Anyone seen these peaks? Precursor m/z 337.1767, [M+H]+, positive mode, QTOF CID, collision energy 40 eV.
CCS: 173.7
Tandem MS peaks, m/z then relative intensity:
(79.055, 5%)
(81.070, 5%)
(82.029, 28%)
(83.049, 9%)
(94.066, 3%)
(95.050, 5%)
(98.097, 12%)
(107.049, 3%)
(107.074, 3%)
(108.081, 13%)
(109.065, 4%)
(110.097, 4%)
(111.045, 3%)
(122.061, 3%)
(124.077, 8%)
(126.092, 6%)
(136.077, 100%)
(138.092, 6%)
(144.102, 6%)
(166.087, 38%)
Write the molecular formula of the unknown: C17H24N2O5. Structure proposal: Cc1cc(C2(C(=O)N3CCC(C(=O)O)C(C)C3)CCOCC2)on1.
